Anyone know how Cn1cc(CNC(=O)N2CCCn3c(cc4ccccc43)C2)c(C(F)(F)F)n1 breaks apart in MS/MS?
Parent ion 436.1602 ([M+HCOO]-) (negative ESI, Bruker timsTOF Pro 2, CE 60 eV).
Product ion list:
strong (>30%): 116.051 149.034 129.058
medium (5-30%): 157.077 106.003 89.024 185.109 129.064
weak (<5%): 141.047 183.094 204.044 109.021
CCS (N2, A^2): 201.0
